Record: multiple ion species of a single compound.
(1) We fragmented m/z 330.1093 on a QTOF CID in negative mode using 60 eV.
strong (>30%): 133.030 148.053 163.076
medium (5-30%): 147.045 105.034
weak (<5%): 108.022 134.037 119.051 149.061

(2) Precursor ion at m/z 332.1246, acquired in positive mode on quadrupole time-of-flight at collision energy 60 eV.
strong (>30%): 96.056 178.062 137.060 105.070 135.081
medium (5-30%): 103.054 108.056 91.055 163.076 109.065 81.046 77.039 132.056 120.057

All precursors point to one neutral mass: 331.1166 from 330.1093 as [M-H]-; 331.1173 from 332.1246 as [M+H]+.
1. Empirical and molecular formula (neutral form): C16H17N3O5
2. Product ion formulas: from the [M-H]- precursor, 163.076 C10H11O2-, 148.053 C7H6N3O-, 147.045 C9H7O2-, 133.030 C8H5O2-, 105.034 C7H5O-
3. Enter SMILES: COc1ccc2c(c1)OCC(C(=O)Nc1ccn(CC(=O)O)n1)C2
